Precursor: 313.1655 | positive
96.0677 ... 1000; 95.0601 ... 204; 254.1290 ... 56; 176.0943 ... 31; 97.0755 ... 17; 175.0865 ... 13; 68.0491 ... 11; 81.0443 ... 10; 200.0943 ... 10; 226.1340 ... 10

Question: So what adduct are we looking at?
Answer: [M+H]+
Question: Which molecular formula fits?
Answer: C17H20N4O2
Question: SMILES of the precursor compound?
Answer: CC(=O)Nc1c(OCc2cncn2C)n(C)c2c(C)cccc12
Question: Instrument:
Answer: Orbitrap ID-X
Question: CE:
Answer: NCE 45%
